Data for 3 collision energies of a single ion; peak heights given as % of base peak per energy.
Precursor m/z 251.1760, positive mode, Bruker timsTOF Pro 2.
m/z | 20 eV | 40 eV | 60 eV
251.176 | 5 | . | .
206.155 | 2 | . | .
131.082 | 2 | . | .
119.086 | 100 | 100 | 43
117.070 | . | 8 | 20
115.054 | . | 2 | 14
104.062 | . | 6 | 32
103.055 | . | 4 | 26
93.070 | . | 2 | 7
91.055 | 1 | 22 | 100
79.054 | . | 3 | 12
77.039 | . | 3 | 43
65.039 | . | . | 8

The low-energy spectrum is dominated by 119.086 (C9H11+), the high-energy spectrum by 91.055 (C7H7+).
ADDUCT	[M+H]+
FORMULA	C14H22N2O2
NAME	2-{[(2,5-dimethylphenyl)methyl](2-methoxyethyl)amino}acetamide
SMILES	COCCN(CC(N)=O)Cc1cc(C)ccc1C
